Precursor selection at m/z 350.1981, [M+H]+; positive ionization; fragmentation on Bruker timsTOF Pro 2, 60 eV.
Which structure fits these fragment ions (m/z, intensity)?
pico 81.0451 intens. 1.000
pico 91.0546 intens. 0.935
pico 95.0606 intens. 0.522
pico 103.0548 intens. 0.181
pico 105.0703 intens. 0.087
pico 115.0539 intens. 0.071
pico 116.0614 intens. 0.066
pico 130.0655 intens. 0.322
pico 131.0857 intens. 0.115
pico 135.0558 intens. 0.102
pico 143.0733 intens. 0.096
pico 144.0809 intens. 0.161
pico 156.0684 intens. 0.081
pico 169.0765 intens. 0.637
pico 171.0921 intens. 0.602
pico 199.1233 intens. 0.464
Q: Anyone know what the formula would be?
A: C20H23N5O
Q: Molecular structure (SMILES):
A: O=C(NCc1cccnc1)NCc1nccn1CCCc1ccccc1
